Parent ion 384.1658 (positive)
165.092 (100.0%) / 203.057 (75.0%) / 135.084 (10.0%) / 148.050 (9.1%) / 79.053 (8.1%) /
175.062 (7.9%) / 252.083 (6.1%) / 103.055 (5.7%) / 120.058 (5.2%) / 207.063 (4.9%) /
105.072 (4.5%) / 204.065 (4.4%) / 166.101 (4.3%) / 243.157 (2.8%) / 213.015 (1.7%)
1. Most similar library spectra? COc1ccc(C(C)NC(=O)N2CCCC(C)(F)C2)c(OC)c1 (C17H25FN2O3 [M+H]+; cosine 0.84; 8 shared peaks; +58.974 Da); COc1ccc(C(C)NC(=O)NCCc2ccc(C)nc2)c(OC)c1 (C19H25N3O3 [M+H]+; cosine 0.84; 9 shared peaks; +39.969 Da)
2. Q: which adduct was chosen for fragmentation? [M+H]+
3. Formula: C19H21N5O4
4. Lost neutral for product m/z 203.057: C10H15NO2
5. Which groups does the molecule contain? amide; methoxy; benzene ring; pyrazole
6. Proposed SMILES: COc1ccc(C(C)NC(=O)c2cnn(-c3ccc(=O)[nH]n3)c2C)c(OC)c1
7. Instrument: Bruker timsTOF Pro 2
8. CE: 40 eV
9. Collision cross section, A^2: 277.2
